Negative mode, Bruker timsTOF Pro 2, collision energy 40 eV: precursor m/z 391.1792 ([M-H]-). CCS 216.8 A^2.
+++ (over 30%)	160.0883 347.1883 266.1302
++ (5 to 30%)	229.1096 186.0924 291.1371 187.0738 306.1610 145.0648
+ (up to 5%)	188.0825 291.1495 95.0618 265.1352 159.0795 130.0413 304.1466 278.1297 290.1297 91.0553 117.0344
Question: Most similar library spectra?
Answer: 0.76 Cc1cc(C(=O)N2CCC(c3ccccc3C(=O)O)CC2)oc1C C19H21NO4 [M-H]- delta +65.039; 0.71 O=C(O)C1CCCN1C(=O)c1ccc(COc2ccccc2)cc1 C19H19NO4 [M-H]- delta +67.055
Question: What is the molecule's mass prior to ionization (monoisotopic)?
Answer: 392.1848
Question: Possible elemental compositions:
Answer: C14H28F4N4O2S (-1.1 ppm), C15H29F4N2O3P (+3.3 ppm), C22H24N4O3 (+4.2 ppm), C19H25F5N2O (-5.7 ppm); 88 CHNOPSFCl formulas within 10 ppm
Question: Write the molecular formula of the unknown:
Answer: C22H24N4O3
Question: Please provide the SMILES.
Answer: Cc1cc(C)n2nc(C)c(C(=O)N3CCC(C(=O)O)(c4ccccc4)CC3)c2n1
